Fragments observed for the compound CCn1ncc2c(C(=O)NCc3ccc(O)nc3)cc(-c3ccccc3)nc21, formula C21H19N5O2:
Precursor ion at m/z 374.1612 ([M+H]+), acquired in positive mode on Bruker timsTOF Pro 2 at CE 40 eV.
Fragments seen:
374.1623 = 6 C21H20N5O2+; 346.1292 = 3 C19H16N5O2+; 279.1239 = 3 C16H15N4O+; 267.1247 = 100 C15H15N4O+; 250.0976 = 3 C15H12N3O+; 239.0935 = 75 C13H11N4O+; 224.1183 = 4 C14H14N3+; 223.1098 = 3; 222.1035 = 5 C14H12N3+; 222.0664 = 3 C13H8N3O+; 196.0873 = 4 C12H10N3+; 194.0717 = 3 C12H8N3+; 108.0447 = 23 C6H6NO+; 80.0494 = 3 C5H6N+
